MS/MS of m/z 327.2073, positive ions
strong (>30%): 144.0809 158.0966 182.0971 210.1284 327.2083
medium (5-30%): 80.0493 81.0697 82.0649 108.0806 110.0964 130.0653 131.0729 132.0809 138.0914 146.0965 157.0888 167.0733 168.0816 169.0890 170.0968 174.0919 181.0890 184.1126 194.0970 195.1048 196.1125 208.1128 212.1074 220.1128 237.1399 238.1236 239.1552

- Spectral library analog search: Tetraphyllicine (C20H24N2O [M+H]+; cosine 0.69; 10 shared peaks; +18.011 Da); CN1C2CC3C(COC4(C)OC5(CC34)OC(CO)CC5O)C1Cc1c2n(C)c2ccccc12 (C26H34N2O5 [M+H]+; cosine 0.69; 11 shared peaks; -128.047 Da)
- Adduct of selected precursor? [M+H]+
- Based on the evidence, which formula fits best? C20H26N2O2
- Into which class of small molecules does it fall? Ajmaline-sarpagine alkaloids
- Candidate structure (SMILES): CCC1C2CC3C4N(C)c5ccccc5C45CC(C2C5O)N3C1O
- Which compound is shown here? Aritmina
- Most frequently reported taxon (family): Apocynaceae
- Instrument: Orbitrap ID-X
- Collision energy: 60% (normalized)
